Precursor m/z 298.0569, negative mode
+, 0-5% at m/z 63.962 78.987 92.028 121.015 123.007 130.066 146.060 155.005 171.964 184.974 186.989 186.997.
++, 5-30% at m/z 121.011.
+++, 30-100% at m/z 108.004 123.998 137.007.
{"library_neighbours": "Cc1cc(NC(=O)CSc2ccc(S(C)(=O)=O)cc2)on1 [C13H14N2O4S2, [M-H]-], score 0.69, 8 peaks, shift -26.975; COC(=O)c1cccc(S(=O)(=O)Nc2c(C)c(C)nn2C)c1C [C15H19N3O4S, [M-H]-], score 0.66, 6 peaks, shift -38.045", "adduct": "[M-H]-", "formula": "C13H17NO3S2", "groups": "amide; sulfone; thioether; benzene ring", "smiles": "C=CCNC(=O)C(C)Sc1ccc(S(C)(=O)=O)cc1", "instrument": "Bruker timsTOF Pro 2", "collision_energy": "60 eV", "ccs": "170.2"}
